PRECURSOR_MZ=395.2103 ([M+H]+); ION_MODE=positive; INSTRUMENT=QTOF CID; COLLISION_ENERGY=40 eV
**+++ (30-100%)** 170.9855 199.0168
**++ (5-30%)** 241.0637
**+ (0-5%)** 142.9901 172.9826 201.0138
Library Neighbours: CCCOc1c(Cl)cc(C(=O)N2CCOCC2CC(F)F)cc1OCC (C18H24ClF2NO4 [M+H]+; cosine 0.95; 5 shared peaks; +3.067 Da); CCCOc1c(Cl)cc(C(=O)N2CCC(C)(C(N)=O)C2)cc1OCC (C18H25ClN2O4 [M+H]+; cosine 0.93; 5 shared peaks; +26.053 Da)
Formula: C21H31ClN2O3
Groups: amide, secondary amine, benzene ring, piperidine, pyrrolidine, aryl chloride
Smiles: CCCOc1c(Cl)cc(C(=O)N2CCC(C3CCNC3)CC2)cc1OCC
Name: 1-(3-chloro-5-ethoxy-4-propoxybenzoyl)-4-(pyrrolidin-3-yl)piperidine
